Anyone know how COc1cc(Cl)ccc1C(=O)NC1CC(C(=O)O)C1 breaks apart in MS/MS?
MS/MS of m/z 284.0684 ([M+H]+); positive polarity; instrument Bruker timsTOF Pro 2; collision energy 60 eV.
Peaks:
# dominant (above 30% of base peak)
125.9877 [C6H3ClO+]; 111.0005 [C6H4Cl+]; 169.0064 [C8H6ClO2+]
# intermediate (5-30%)
97.9926 [C5H3Cl+]; 153.9827 [C7H3ClO2+]; 75.0239 [C6H3+]; 77.0393 [C6H5+]; 138.9956 [C7H4ClO+]
# minor (below 5%)
74.0160 [C6H2+]; 141.0114 [C7H6ClO+]; 139.0060
